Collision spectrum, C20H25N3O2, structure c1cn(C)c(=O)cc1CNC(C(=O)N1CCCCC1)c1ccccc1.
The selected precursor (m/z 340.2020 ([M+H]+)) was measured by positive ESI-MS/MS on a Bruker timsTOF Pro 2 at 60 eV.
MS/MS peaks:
Tall (over 30%): 94.066, 174.128, 91.055. Medium (5 to 30%): 138.079, 106.066, 122.060, 86.097, 78.035, 109.077. Short (up to 5%): 84.082, 93.058, 118.066, 137.071, 141.071, 79.055, 124.076, 106.029, 110.060.
Ion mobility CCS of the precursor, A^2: 184.6
